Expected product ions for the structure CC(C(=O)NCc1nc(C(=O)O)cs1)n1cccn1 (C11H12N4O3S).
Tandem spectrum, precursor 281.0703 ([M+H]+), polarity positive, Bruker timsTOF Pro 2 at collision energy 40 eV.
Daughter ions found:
+++, >30%: 95.0607 [C5H7N2+]
++, 5-30%: 138.9963 [C5H3N2OS+] 141.9961 [C5H4NO2S+] 167.0278 [C7H7N2OS+] 111.9854 [C4H2NOS+] 195.0232 [C8H7N2O2S+]
+, <5%: 157.0063 [C5H5N2O2S+] 141.0117 [C5H5N2OS+]
Collision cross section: 154.1
